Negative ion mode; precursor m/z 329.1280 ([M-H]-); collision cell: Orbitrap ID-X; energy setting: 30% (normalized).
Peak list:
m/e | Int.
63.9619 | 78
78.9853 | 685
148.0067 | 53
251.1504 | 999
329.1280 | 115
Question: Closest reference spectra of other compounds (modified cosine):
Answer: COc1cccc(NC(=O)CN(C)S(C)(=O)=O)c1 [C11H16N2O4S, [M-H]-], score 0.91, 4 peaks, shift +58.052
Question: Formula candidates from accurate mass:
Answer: C13H22N4O4S (-2.7 ppm), C11H16F2N8O2 (-3.5 ppm), C13H19FN4O5 (+4.0 ppm); 29 CHNOPSFCl formulas within 5 ppm
Question: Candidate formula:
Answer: C13H22N4O4S
Question: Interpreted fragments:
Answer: 251.1504 C12H19N4O2-; 148.0067 C4H6NO3S-; 78.9853 CH3O2S-; 63.9619 O2S-
Question: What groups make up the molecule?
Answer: amide; sulfonamide; pyrazole
Question: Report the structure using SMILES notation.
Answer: CN(CC(=O)Nc1cnn(CC2CCOCC2)c1)S(C)(=O)=O
